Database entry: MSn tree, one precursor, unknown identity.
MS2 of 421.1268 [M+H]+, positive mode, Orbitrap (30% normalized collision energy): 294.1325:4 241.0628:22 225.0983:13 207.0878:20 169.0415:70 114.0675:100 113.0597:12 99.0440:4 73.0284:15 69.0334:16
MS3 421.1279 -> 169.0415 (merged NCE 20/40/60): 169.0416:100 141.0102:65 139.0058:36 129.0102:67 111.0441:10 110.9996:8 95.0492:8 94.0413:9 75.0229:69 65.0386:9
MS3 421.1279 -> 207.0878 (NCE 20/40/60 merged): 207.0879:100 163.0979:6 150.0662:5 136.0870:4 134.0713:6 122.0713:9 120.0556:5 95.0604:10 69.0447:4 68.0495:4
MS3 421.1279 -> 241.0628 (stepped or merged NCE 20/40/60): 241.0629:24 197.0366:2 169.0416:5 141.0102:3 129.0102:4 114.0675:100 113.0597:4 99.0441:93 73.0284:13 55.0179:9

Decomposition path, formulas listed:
C19H22ClN4O5+ -(C10H12N4O4)-> C9H10ClO+
C19H22ClN4O5+ -(C10H11ClO3)-> C9H11N4O2+
C19H22ClN4O5+ -(C7H8N4O2)-> C12H14ClO3+
What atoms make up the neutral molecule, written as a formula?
C19H21ClN4O5
Class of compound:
Imidazopyrimidines / Purines and purine derivatives
Give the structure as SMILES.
Cn1c(=O)c2c(ncn2CCOC(=O)C(C)(C)Oc2ccc(Cl)cc2)n(C)c1=O
Best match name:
Etofylline clofibrate
